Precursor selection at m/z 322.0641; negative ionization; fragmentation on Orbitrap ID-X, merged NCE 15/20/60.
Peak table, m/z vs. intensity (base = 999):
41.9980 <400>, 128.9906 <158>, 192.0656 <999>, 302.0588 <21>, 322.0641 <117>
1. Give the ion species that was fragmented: [M-H]-
2. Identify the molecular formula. C16H15ClFNO3
3. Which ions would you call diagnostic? 41.9980 = cyanate
4. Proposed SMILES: O=C(NCC1(O)CCCc2occc21)c1c(F)cccc1Cl
